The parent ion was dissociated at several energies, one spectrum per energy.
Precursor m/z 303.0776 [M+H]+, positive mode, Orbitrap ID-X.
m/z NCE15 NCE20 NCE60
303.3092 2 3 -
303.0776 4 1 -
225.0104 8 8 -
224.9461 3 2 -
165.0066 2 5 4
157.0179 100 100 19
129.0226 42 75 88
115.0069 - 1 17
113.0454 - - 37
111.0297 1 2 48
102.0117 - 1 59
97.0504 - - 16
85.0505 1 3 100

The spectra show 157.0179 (C4H5N4OS+) as the strongest signal at low energy, with 85.0505 (C2H5N4+) taking its place at high energy.
Q: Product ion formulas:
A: 157.0179 C4H5N4OS+, 129.0226 C3H5N4S+, 115.0069 C2H3N4S+, 113.0454 C3H5N4O+, 111.0297 C3H3N4O+, 97.0504 C3H5N4+, 85.0505 C2H5N4+
Q: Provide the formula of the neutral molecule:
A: C11H10N8OS
Q: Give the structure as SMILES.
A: O=C(CSc1nnnn1-c1ccccc1)Nc1ncn[nH]1
